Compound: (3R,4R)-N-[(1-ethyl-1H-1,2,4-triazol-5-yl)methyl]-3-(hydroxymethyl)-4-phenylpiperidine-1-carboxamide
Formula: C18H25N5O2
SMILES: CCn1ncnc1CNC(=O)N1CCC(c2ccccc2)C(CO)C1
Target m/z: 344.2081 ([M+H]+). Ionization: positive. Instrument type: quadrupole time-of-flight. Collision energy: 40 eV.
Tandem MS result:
70.066; 8 [C4H8N+] / 82.041; 15 [C3H4N3+] / 88.040; 2 / 91.055; 8 [C7H7+] / 105.071; 5 [C8H9+] /
110.072; 100 [C5H8N3+] / 117.070; 3 [C9H9+] / 125.046; 8 [C4H5N4O+] / 129.070; 7 [C10H9+] / 131.087; 3 [C10H11+] /
145.102; 7 [C11H13+] / 153.078; 86 [C6H9N4O+] / 157.102; 3 [C12H13+] / 174.128; 23 [C12H16N+] / 192.139; 58 [C12H18NO+]
